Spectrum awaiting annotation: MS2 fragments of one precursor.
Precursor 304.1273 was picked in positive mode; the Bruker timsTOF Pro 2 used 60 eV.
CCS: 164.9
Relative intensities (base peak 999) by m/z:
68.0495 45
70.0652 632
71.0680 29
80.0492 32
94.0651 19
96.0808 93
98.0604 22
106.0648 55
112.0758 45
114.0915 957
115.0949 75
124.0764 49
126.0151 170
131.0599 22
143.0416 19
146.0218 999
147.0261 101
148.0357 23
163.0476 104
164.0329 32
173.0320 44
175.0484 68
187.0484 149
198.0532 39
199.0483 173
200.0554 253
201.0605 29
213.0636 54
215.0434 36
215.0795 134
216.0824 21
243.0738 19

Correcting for [M+H]+, the parent compound comes out at 304.1273 - 1.0073 = 303.1200 Da.
Neutral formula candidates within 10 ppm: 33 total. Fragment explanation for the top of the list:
C8H22FN5O2S2 +0.4 ppm, 87%
C13H16F3N3O2 +1.9 ppm, 97%
C11H13N9O2 +2.6 ppm, 94%
C9H18N7O3P -2.8 ppm, 91%
C11H21N5OS2 +4.2 ppm, 94%
C11H13N9O2 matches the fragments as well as C13H16F3N3O2; still, the formula is C13H16F3N3O2 (+1.9 ppm, RDBE 6).
Identify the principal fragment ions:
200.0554 C9H7F3N2+, loss of C4H10NO2
199.0483 C9H6F3N2+, loss of C4H11NO2
146.0218 C6H3F3N+, loss of C7H14N2O2
114.0915 C6H12NO+, loss of C7H5F3N2O
70.0652 C4H8N+, loss of C9H9F3N2O2
Each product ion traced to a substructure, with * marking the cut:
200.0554 *CCC(*)Nc1ccc(C(F)(F)F)cn1
199.0483 *CCC(*)Nc1ccc(C(F)(F)F)cn1
146.0218 *c1ccc(C(F)(F)F)cn1
Answer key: 1-(2-hydroxyethyl)-3-{[5-(trifluoromethyl)pyridin-2-yl]amino}piperidin-2-one (C13H16F3N3O2); SMILES O=C1C(Nc2ccc(C(F)(F)F)cn2)CCCN1CCO
Spatial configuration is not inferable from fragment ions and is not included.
